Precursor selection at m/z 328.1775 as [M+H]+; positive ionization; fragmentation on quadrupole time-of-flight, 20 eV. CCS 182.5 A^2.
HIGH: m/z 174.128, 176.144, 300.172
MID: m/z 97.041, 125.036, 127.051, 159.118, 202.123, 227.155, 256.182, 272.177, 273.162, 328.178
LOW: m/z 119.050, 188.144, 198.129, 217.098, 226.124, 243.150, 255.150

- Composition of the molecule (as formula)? C17H21N5O2
- Structure, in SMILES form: n1(CC(N)=O)cc(C(=O)N2CCC(C)(c3ccc(C)cc3)C2)nn1
- Name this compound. 2-{4-[3-methyl-3-(4-methylphenyl)pyrrolidine-1-carbonyl]-1H-1,2,3-triazol-1-yl}acetamide
